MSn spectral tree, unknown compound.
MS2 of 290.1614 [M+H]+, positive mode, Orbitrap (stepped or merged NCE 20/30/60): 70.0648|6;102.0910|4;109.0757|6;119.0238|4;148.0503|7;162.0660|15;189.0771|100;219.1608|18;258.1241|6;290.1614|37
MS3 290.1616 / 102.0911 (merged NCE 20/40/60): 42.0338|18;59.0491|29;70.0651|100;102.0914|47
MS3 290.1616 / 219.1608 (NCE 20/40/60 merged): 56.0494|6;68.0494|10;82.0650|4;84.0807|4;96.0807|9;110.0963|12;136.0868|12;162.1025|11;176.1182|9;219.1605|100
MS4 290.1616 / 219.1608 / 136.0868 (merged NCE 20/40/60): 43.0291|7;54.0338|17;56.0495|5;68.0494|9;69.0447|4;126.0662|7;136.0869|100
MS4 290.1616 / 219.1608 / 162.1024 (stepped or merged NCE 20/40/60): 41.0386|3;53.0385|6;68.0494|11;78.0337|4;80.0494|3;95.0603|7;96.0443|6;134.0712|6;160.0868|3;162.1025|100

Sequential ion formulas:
C14H20N5O2+, minus C9H8N4O gives C5H12NO+
{"formula": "C14H19N5O2", "smiles": "COCCN1CCN(c2nccc3c(=O)[nH]cnc23)CC1"}
